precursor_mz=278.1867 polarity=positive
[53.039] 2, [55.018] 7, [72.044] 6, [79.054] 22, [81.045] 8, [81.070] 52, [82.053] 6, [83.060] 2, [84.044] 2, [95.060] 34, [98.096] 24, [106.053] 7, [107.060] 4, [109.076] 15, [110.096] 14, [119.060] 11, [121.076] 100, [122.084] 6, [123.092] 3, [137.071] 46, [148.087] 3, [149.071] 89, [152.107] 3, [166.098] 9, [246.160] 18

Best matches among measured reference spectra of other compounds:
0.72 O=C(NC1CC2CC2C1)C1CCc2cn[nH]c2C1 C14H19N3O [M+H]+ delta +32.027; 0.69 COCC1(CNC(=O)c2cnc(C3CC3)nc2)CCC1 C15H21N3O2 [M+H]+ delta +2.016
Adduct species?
[M+H]+
Possible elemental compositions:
C8H23N9S (-1.0 ppm), C15H23N3O2 (+1.4 ppm), C12H24FN3O3 (-2.7 ppm), C10H24ClN7 (+4.5 ppm), C13H28NO3P (-4.5 ppm)
Molecular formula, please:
C15H23N3O2
Which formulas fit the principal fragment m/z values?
149.071 C8H9N2O+; 121.076 C7H9N2+; 81.070 C6H9+
Structure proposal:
n12ccnc1CCC(C(=O)NCC1(OC)CCCC1)C2
MS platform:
Orbitrap ID-X
Which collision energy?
NCE 60%
